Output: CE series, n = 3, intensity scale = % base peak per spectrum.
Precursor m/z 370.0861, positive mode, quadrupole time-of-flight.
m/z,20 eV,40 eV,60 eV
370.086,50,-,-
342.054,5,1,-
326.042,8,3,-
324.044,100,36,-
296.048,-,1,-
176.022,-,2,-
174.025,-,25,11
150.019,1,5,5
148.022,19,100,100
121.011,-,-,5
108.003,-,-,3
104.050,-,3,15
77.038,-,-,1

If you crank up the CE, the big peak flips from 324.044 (C16H10N3O3S+) to 148.022 (C8H6NS+).
Adduct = [M+H]+
Fragments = 324.044 C16H10N3O3S+, 148.022 C8H6NS+
Formula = C18H15N3O4S
Smiles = CCOC(=O)c1c(C)oc2ncn(Cc3nc4ccccc4s3)c(=O)c12
